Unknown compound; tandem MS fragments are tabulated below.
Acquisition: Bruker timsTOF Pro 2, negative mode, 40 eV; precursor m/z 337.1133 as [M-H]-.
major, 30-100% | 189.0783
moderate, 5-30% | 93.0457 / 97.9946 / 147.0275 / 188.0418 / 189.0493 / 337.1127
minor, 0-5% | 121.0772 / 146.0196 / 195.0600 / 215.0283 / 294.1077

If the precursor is [M-H]-, then M = 337.1133 + 1.0073 = 338.1206 Da.
Only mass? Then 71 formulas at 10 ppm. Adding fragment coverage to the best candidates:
C10H20ClFN8S +0.5 ppm, 87%
C18H18N4OS +1.3 ppm, 100%
C10H14N10O4 +1.9 ppm, 89%
C15H19FN4O2S -2.1 ppm, 100%
C10H22F3N2O5P -3.7 ppm, 83%
Tie-break: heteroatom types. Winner C18H18N4OS (+1.3 ppm, RDBE 12); runner-up C15H19FN4O2S needs more element kinds.
Peak-by-peak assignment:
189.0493 C10H9N2S-, loss of C8H8N2O
188.0418 C10H8N2S-, loss of C8H9N2O
121.0772 C7H9N2-, loss of C11H8N2OS
97.9946 C3H2N2S-, loss of C15H15N2O
Here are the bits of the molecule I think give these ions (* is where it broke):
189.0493 *Nc1nc(Cc2ccccc2)cs1
188.0418 *Nc1nc(Cc2ccccc2)cs1
121.0772 *c1cncnc1C(C)C
97.9946 *Nc1nc(*)cs1
With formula C18H18N4OS, the structure that explains the spectrum is c1(C(C)C)ncncc1C(=O)Nc1nc(Cc2ccccc2)cs1.
